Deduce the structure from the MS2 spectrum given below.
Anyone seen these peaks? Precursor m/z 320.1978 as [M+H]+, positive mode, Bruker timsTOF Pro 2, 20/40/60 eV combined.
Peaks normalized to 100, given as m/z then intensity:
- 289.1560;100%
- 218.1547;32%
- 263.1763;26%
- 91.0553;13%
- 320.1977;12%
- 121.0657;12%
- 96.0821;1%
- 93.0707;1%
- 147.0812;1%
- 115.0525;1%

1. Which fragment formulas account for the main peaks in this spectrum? 289.1560 C16H21N2O3+; 263.1763 C15H23N2O2+; 218.1547 C14H20NO+; 121.0657 C8H9O+; 91.0553 C7H7+
2. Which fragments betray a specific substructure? 91.0553 = benzyl/tropylium
3. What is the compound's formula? C17H25N3O3
4. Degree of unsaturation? 7
5. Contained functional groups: amide; methoxy; tertiary amine; urea; benzene ring; piperidine
6. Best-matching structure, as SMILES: CNC(=O)NC(=O)CN1CCCC(Cc2ccccc2OC)C1
